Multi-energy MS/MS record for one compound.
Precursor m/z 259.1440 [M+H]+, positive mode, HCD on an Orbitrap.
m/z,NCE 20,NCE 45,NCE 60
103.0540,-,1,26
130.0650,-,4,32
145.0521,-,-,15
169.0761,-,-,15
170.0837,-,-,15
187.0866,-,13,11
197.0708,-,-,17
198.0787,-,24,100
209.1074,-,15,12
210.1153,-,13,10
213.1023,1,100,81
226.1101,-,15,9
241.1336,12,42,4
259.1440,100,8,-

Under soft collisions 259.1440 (C15H19N2O2+) leads; under hard collisions 198.0787 (C12H10N2O+) leads.
Formula	C15H18N2O2
Smiles	COc1cccc2c(N3CCCC(O)C3)nccc12
